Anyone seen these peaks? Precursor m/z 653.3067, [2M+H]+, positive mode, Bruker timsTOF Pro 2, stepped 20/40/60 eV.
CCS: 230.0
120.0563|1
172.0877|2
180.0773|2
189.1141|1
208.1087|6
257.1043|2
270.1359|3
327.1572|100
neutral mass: 326.1491
formula: C16H18N6O2
precursor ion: C32H37N12O4+
fragments: 327.1572 C16H19N6O2+; 208.1087 C10H14N3O2+
groups: nitrile, pyridine, pyrrolidine, pyrimidine
smiles: c1c(NC2CCN(c3cc(=O)n(C)c(=O)n3C)C2)ccnc1C#N
